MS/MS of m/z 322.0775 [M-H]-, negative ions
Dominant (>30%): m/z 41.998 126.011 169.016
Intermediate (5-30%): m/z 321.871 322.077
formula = C15H18ClN3OS
fragments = 41.998 CNO-
rdbe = 8
smiles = CN(C)C(CNC(=O)Nc1ccc(Cl)cc1)c1cccs1
instrument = Orbitrap ID-X
collision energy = NCE 15
